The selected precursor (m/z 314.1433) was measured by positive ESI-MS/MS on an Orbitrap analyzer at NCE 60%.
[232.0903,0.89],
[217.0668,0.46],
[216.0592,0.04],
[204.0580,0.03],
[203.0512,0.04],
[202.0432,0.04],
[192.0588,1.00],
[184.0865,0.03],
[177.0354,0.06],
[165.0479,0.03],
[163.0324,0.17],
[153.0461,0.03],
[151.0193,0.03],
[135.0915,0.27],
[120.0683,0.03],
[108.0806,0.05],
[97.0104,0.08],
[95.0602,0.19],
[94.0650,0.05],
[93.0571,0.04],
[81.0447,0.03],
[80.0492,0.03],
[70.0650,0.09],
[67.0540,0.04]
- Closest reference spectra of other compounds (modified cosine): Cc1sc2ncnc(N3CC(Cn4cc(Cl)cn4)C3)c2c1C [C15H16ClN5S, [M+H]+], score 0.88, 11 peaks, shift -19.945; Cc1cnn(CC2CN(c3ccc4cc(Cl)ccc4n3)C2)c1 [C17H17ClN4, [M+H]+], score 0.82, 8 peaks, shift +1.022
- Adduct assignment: [M+H]+
- Formula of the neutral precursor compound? C16H19N5S
- For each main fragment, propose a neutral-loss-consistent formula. 232.0903 C12H14N3S+; 217.0668 C11H11N3S+; 192.0588 C9H10N3S+; 135.0915 C8H11N2+; 95.0602 C5H7N2+
- Assigned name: 1-[(1-{6-ethylthieno[2,3-d]pyrimidin-4-yl}azetidin-3-yl)methyl]-4-methyl-1H-pyrazole
- SMILES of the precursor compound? CCc1cc2c(N3CC(Cn4cc(C)cn4)C3)ncnc2s1
